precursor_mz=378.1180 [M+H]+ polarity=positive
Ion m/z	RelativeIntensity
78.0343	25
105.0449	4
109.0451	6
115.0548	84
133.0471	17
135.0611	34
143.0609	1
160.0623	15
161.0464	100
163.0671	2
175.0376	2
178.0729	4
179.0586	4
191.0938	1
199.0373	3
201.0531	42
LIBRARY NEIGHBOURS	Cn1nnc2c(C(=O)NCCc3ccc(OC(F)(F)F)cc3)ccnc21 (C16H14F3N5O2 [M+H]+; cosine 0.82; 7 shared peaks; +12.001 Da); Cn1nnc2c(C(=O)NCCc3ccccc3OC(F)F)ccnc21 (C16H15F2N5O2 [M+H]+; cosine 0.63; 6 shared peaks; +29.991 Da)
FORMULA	C17H14F3N5O2
SMILES	Cn1nnc2c(C(=O)NC3(c4ccc(OC(F)(F)F)cc4)CC3)ccnc21
INSTRUMENT	Bruker timsTOF Pro 2
COLLISION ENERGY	40 eV
CCS	189.5
